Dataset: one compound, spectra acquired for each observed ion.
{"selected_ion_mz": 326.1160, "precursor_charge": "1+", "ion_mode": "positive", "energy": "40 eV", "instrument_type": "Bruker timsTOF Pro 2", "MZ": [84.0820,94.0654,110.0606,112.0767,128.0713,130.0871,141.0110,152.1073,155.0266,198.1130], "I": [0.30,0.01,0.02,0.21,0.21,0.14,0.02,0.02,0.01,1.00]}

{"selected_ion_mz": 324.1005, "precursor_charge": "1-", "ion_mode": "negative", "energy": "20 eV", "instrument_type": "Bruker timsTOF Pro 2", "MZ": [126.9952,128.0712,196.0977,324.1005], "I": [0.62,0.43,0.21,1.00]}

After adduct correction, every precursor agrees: 325.1087 from 326.1160 as [M+H]+; 325.1078 from 324.1005 as [M-H]-.
- Give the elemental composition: C16H20ClNO4
- Major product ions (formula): from the [M-H]- precursor, 196.0977 C10H14NO3-, 128.0712 C6H10NO2-, 126.9952 C6H4ClO-
- Deduced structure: O=C(O)C1CCCN(C(=O)CCCOc2ccccc2Cl)C1
